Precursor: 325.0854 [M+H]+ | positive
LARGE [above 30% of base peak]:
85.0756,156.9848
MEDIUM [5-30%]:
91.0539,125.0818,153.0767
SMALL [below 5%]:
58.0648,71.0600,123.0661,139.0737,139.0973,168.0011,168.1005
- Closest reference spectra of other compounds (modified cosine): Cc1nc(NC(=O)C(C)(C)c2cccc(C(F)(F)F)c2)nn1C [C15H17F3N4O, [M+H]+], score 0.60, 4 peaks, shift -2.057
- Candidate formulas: C13H22FO2PS2 (-0.5 ppm), C17H13ClN4O (+1.0 ppm), C14H22ClFOS2 (-1.0 ppm), C9H19F2O8P (-1.3 ppm), C14H14ClFN4O2 (-2.5 ppm); 45 CHNOPSFCl formulas within 5 ppm
- Which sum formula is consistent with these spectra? C14H14ClFN4O2
- What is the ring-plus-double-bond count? 9
- What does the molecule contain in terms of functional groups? amide; methoxy; benzene ring; pyrimidine; aryl fluoride; aryl chloride
- What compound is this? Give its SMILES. COc1ncc(NC(=O)c2ccc(F)cc2Cl)c(N(C)C)n1
- Which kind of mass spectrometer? Orbitrap ID-X
- Which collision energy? NCE 60
